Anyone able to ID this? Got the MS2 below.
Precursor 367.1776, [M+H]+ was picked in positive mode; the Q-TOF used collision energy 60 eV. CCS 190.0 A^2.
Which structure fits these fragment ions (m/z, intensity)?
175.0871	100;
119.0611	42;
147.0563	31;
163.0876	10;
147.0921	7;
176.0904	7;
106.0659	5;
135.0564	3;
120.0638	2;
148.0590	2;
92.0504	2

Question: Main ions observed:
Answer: 175.0871 C10H11N2O+, 163.0876 C9H11N2O+, 147.0921 C9H11N2+, 147.0563 C8H7N2O+, 119.0611 C7H7N2+
Question: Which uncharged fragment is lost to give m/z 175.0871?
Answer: C10H12N2O2
Question: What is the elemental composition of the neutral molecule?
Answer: C20H22N4O3
Question: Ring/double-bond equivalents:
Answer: 12
Question: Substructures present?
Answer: amide, benzene ring, imidazole
Question: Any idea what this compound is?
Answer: N-[carbamoyl(phenyl)methyl]-3-(3-ethyl-2-oxo-2,3-dihydro-1H-1,3-benzodiazol-1-yl)propanamide
Question: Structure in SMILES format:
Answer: CCn1c(=O)n(CCC(=O)NC(C(N)=O)c2ccccc2)c2ccccc21
